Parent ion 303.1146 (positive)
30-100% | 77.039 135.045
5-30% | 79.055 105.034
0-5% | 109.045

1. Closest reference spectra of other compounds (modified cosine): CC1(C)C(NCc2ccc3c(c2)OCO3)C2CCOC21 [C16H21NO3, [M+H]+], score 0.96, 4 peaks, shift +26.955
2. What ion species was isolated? [M+H]+
3. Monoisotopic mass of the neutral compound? 302.1067
4. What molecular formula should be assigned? C16H15FN2O3
5. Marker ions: 135.045 = methylenedioxybenzyl or methoxybenzoyl, 109.045 = fluorobenzyl
6. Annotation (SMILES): O=C(NCc1ccc(F)cc1)NCc1ccc2c(c1)OCO2
7. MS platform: Bruker timsTOF Pro 2
8. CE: 60 eV
9. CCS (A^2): 167.2
